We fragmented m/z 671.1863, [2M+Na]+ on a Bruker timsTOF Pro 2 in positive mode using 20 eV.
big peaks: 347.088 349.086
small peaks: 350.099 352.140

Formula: C14H17ClN4O3
